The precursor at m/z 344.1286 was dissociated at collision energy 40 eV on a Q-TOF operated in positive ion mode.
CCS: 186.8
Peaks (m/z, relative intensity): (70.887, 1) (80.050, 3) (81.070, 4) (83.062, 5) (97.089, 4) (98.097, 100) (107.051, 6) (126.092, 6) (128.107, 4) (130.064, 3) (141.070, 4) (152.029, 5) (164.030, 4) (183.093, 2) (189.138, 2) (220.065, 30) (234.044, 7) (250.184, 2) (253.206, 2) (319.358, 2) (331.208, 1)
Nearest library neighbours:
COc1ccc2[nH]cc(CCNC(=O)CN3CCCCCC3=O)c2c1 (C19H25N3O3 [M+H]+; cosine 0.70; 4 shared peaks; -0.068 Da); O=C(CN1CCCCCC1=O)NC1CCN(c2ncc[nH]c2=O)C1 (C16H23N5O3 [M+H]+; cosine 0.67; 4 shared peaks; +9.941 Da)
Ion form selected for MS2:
[M+Na]+
How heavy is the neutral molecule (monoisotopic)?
321.1399
Suggest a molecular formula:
C17H23NO3S
What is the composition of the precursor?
C17H23NNaO3S+
MS2 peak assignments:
152.029 C8H8OS+; 126.092 C7H12NO+; 98.097 C6H12N+; 97.089 C6H11N+; 81.070 C6H9+
What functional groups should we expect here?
amide, sulfone, benzene ring
Annotated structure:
Cc1ccc(C(=O)N(C2CCC2)C2CCC2)cc1S(C)(=O)=O
Proposed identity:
N,N-dicyclobutyl-3-methanesulfonyl-4-methylbenzamide
